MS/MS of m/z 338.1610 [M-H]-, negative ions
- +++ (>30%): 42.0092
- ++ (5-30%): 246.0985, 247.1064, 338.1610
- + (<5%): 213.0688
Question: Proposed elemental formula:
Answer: C18H21N5O2
Question: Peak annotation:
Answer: 247.1064 C11H13N5O2-, 246.0985 C11H12N5O2-
Question: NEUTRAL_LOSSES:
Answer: C7H8 (toluene) to 246.0985
Question: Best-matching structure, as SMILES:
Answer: CCOc1cc(CNc2nnnn2C)ccc1OCc1ccccc1
Question: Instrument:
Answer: Orbitrap ID-X
Question: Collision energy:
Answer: NCE 20%
